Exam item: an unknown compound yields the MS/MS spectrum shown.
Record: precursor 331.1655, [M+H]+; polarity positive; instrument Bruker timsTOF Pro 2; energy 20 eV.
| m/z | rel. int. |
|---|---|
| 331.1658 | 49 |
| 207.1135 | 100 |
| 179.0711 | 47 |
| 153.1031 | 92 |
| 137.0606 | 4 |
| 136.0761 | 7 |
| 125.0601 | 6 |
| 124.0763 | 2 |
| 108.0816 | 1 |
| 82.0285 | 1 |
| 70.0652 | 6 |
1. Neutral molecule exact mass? 330.1580
2. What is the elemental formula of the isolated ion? C18H23N2O4+
3. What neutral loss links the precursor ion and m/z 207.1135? C7H8O2
4. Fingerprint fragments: 70.0652 = pyrrolinium (proline/pyrrolidine immonium)
5. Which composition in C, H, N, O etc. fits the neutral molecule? C18H22N2O4
6. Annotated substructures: amide; methoxy; benzene ring; pyrrolidine
7. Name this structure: 3-(3-methoxyphenoxy)-1-[2-(3-methyl-1,2-oxazol-5-yl)pyrrolidin-1-yl]propan-1-one
8. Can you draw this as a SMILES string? COc1cccc(OCCC(=O)N2CCCC2c2cc(C)no2)c1
